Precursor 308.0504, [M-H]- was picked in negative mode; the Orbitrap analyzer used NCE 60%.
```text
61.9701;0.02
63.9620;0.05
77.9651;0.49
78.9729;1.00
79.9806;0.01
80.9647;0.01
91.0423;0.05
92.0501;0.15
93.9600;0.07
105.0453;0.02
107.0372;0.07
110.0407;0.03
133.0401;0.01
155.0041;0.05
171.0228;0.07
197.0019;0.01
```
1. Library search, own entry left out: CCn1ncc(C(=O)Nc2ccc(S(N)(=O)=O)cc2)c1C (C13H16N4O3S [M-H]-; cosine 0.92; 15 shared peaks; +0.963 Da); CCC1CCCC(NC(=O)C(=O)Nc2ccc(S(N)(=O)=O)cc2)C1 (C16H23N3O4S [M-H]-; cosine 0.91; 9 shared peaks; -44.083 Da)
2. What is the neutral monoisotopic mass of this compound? 309.0583
3. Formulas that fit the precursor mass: C13H12FN3O3S (-2.1 ppm), C6H15ClF2N5O3P (+2.5 ppm), C14H13FNO4P (+3.4 ppm), C13H15ClF3NS (+3.5 ppm), C8H15N5O4S2 (+3.7 ppm); 32 CHNOPSFCl formulas within 5 ppm
4. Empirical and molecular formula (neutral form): C13H12FN3O3S
5. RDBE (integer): 9
6. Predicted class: Benzene and substituted derivatives / Benzenesulfonamides
7. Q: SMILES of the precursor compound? NS(=O)(=O)c1ccc(NC(=O)Nc2ccc(F)cc2)cc1
